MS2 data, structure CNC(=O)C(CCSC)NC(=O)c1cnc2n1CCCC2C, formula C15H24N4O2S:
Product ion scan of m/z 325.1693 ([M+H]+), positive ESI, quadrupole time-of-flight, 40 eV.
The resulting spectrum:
136.100 9 C8H12N2+
163.087 9 C9H11N2O+
191.143 5
204.114 3 C11H14N3O+
218.129 100 C12H16N3O+
266.132 15 C13H20N3OS+
